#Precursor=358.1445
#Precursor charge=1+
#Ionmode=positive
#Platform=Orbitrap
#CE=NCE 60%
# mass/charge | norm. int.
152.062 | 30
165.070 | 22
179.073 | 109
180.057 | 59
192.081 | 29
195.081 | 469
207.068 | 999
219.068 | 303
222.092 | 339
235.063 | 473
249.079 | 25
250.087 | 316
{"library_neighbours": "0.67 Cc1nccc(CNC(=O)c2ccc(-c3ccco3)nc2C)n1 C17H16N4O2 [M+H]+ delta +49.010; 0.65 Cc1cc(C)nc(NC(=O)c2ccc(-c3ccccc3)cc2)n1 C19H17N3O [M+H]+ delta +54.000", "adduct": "[M+H]+", "formula": "C23H19NO3", "fragments": "250.087 C16H12NO2+; 235.063 C15H9NO2+; 222.092 C15H12NO+; 207.068 C14H9NO+; 195.081 C14H11O+", "class": "Benzenoids > Benzene and substituted derivatives > Diphenylmethanes", "groups": "lactam; methoxy; benzene ring", "smiles": "c1cc(OC)ccc1C(=C1C(=O)Nc2ccccc21)c1ccc(OC)cc1"}
